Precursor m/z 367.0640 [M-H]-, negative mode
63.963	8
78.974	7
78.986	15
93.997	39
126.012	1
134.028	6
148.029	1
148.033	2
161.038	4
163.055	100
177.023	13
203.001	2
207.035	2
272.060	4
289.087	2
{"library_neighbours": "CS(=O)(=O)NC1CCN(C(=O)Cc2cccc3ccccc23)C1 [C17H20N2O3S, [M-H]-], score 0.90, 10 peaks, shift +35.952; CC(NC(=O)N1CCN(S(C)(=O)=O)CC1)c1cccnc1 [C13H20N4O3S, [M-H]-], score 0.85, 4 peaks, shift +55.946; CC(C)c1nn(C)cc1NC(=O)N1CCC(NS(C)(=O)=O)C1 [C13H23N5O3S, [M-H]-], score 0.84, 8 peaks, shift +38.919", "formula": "C15H17ClN4O3S", "fragments": "177.023 C9H6ClN2-; 93.997 CH4NO2S-; 78.986 CH3O2S-; 78.974 HNO2S-; 63.963 O2S-", "smiles": "CS(=O)(=O)NC1CCN(C(=O)c2cnn(-c3ccc(Cl)cc3)c2)C1", "instrument": "Bruker timsTOF Pro 2", "collision_energy": "40 eV", "ccs": "182.6"}
